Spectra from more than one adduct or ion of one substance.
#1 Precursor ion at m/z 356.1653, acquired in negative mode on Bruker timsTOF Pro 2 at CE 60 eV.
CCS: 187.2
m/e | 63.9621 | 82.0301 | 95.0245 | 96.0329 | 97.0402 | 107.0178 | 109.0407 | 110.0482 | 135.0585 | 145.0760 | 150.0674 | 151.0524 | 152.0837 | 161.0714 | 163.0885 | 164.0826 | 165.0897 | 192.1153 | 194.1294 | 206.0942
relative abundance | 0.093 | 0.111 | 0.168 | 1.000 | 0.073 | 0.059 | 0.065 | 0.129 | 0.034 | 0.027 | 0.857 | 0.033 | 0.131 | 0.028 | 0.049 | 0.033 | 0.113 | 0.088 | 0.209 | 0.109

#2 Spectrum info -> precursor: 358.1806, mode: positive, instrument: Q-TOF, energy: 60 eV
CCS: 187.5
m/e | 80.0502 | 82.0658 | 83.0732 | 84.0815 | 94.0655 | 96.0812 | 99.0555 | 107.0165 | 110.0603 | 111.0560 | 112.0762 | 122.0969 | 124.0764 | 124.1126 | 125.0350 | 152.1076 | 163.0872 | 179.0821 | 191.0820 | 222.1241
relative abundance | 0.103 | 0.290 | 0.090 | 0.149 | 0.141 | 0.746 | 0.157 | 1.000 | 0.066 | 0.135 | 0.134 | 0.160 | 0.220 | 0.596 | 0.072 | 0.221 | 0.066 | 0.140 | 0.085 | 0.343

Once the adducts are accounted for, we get 357.1726 from 356.1653 as [M-H]-, 357.1733 from 358.1806 as [M+H]+.
FORMULA	C16H27N3O4S
FRAGMENTS	from the [M+H]+ precursor, 222.1241 C11H16N3O2+, 124.1126 C8H14N+, 107.0165 C3H7O2S+, 96.0812 C6H10N+, 82.0658 C5H8N+
SMILES	Cc1cc(NC(=O)C2CCN(CCCS(=O)(=O)C(C)C)CC2)no1
